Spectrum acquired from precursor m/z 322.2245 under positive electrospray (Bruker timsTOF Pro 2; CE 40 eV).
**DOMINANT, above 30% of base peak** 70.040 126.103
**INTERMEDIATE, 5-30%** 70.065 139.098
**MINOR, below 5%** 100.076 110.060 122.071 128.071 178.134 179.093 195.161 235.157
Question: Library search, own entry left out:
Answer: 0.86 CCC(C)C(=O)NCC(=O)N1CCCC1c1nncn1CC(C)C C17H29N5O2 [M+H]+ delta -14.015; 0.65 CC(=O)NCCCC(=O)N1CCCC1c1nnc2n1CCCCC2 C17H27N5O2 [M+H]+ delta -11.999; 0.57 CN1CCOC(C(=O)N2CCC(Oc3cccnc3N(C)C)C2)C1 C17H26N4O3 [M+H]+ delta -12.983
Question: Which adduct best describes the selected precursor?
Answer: [M+H]+
Question: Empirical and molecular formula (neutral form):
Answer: C16H27N5O2
Question: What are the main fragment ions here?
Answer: 195.161 C10H19N4+, 179.093 C8H11N4O+, 139.098 C6H11N4+, 126.103 C6H12N3+, 70.065 C4H8N+, 70.040 C2H4N3+
Question: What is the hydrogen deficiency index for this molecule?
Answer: 6
Question: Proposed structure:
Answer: C1(c2nncn2CC(C)C)CCCN1C(=O)CNC(=O)CCC
Question: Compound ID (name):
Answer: N-(2-{2-[4-(2-methylpropyl)-4H-1,2,4-triazol-3-yl]pyrrolidin-1-yl}-2-oxoethyl)butanamide
